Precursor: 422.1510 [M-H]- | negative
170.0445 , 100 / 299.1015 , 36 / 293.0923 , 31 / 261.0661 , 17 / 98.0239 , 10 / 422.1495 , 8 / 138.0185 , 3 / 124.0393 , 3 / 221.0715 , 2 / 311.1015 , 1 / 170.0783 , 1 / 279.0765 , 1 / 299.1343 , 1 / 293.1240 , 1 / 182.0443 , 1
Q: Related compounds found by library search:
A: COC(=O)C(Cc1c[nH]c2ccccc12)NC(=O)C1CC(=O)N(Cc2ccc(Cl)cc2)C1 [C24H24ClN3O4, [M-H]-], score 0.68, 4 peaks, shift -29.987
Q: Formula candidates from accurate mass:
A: C11H31ClN7O4PS (-0.4 ppm), C15H27Cl2F4N5 (+0.7 ppm), C23H22FN3O4 (-2.7 ppm), C15H29ClF3N3O3S (+3.0 ppm), C14H25N5O10 (-4.4 ppm); 85 CHNOPSFCl formulas within 5 ppm
Q: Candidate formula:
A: C23H22FN3O4
Q: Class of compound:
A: Organic acids and derivatives > Peptidomimetics > Hybrid peptides
Q: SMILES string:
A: COC(=O)C(Cc1c[nH]c2ccccc12)NC(=O)C1CC(=O)N(c2ccccc2F)C1
Q: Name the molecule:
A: EiM08-09419
Q: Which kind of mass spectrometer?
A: Orbitrap ID-X
Q: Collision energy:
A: 15% (normalized)
